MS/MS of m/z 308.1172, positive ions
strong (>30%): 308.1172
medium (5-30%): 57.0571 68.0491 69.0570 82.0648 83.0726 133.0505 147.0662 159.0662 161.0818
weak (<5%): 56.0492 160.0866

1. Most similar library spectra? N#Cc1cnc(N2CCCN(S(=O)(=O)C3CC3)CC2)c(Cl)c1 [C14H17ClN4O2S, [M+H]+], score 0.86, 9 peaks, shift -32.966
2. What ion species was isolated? [M+H]+
3. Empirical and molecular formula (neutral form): C13H17N5O2S
4. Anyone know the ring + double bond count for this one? 8
5. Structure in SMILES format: N#Cc1nccnc1N1CCCN(S(=O)(=O)C2CC2)CC1
6. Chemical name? 3-[4-(cyclopropanesulfonyl)-1,4-diazepan-1-yl]pyrazine-2-carbonitrile
7. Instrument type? Orbitrap ID-X
8. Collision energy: stepped or merged NCE 20/45/60
